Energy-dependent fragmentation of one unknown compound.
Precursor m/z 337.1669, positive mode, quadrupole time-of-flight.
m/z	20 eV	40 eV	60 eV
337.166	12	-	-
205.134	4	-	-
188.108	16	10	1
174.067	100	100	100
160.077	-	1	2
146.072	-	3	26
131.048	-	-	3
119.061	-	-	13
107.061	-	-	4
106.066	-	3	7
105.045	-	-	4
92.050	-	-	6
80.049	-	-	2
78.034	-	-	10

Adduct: [M+H]+
Fragments: 174.067 C9H8N3O+, 146.072 C8H8N3+, 78.034 C5H4N+
Formula: C19H20N4O2
Smiles: C1COC(c2ccccc2)CN1C(=O)c1cnn2c(C)cc(C)nc12
